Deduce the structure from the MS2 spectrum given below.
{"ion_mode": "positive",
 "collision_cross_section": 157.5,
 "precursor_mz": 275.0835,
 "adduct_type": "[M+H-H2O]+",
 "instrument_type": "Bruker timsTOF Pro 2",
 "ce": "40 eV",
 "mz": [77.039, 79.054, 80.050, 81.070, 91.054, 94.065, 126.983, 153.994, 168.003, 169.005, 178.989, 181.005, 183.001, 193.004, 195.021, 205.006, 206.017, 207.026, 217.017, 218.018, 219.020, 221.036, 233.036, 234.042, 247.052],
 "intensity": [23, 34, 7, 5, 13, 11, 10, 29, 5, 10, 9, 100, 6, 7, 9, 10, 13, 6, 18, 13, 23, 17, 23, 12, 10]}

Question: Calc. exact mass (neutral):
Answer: 292.0857
Question: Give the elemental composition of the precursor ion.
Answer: C12H14F3N2S+
Question: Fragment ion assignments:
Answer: 219.020 C8H6F3N2S+; 181.005 C5H4F3N2S+; 153.994 C4H3F3NS+; 79.054 C6H7+; 77.039 C6H5+
Question: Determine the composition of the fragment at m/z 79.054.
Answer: C6H7+
Question: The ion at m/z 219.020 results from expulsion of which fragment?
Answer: C4H8
Question: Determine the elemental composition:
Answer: C12H15F3N2OS
Question: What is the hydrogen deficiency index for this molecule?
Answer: 5
Question: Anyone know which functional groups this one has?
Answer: alcohol; piperidine; thiazole; trifluoromethyl
Question: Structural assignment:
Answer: OC1(C2CC2)CCCN(c2ncc(C(F)(F)F)s2)C1
